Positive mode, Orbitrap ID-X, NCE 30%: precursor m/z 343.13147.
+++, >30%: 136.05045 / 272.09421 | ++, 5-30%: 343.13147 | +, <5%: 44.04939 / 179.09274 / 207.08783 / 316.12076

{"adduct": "[M+H]+", "formula": "C16H15FN6O2", "smiles": "CNC(=O)CN(C)c1ncncc1-c1nc(-c2ccccc2F)no1"}
